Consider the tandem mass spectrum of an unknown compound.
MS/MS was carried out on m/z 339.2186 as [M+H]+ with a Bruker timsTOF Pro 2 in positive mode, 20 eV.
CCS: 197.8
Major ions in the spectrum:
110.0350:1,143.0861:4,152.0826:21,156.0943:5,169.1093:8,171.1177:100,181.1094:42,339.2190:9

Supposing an [M+H]+ ion, M works out to 339.2186 - 1.0073 = 338.2113 Da.
Within 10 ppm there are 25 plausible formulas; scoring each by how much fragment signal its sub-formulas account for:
C12H28ClFN8 +1.1 ppm, 79%
C17H27FN4O2 -1.4 ppm, 99%
C20H26N4O +2.0 ppm, 99%
C17H30N4OS -8.0 ppm, 99%
Result: C20H26N4O (+2.0 ppm, RDBE 10). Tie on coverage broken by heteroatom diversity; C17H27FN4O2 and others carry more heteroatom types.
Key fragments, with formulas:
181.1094 C8H13N4O+, loss of C12H14
171.1177 C13H15+, loss of C7H12N4O
169.1093 C7H13N4O+, loss of C13H14
156.0943 C12H12+, loss of C8H15N4O
152.0826 C7H10N3O+, loss of C13H17N
143.0861 C11H11+, loss of C9H16N4O
The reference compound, Cc1cc(C)cc(C2=CCN(C(=O)Nc3ccn(C(C)C)n3)CC2)c1, has the formula C20H26N4O.
